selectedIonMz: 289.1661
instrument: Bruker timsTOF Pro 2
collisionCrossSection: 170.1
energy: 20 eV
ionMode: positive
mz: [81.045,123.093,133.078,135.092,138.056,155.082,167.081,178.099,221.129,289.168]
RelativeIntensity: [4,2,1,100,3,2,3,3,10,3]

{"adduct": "[M+H]+", "precursor_ion": "C15H21N4O2+", "fragments": "221.129 C12H17N2O2+, 135.092 C8H11N2+, 81.045 C4H5N2+", "formula": "C15H20N4O2", "rdbe": "8", "smiles": "n1cc(C2CCCCN2C(=O)c2cc(C(C)C)on2)c[nH]1", "name": "1-[5-(propan-2-yl)-1,2-oxazole-3-carbonyl]-2-(1H-pyrazol-4-yl)piperidine"}
